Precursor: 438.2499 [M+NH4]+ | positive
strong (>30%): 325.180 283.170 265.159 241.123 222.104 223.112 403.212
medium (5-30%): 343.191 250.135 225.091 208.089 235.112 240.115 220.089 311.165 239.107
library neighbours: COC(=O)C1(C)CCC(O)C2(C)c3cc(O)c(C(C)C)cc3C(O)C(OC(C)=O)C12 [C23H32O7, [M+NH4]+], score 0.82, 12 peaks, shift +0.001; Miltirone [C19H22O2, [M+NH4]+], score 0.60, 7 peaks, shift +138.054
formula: C23H32O7
class: Prenol lipids / Diterpenoids
smiles: COC(=O)C1(C)CCC(O)C2(C)c3c(O)cc(C(C)C)cc3C(O)C(OC(C)=O)C12
instrument: Orbitrap ID-X, MSn scans merged into one pseudo-MS2
collision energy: stepped or merged NCE 15/20/30/40/60
